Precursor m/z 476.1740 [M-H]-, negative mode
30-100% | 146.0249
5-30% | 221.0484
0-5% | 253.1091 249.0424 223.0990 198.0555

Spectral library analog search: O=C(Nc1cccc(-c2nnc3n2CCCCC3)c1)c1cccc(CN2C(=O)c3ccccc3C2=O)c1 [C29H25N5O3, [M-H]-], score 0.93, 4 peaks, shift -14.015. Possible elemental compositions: C17H28FN7O6S (+1.5 ppm), C28H23N5O3 (+2.5 ppm), C15H36N5O6PS2 (-6.7 ppm), C17H32FNO13 (-9.4 ppm); 243 CHNOPSFCl formulas within 10 ppm. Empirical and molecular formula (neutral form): C28H23N5O3. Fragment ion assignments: 223.0990 C13H11N4-, 146.0249 C8H4NO2-. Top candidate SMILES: O=C(Nc1cccc(-c2nnc3n2CCCCC3)c1)c1cccc(N2C(=O)c3ccccc3C2=O)c1. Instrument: Bruker timsTOF Pro 2. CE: 60 eV. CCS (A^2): 229.9.
